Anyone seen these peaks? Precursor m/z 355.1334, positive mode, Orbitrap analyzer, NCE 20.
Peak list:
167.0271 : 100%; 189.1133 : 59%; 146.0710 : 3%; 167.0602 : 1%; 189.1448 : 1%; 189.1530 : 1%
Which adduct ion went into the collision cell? [M+H]+. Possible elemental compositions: C8H22Cl2F2N8O (-0.1 ppm), C17H18N6OS (-0.4 ppm), C14H27O6PS (-1.3 ppm), C24H18O3 (+1.5 ppm), C14H24FO7P (+5.0 ppm); 44 CHNOPSFCl formulas within 5 ppm. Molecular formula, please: C17H18N6OS. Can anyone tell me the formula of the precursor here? C17H19N6OS+. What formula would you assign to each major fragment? 189.1133 C10H13N4+; 167.0271 C7H7N2OS+; 146.0710 C8H8N3+. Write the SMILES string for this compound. N#Cc1ccc(N2CCN(C(=O)Nc3nc(C4CC4)cs3)CC2)nc1.
